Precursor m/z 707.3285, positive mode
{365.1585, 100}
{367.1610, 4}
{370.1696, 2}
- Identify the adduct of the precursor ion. [2M+Na]+
- From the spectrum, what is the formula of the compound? C18H22N4O3
- Label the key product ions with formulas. 365.1585 C18H22N4NaO3+
- IHD? 10
- Instrument: Bruker timsTOF Pro 2
- Which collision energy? 60 eV
- CCS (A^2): 279.3
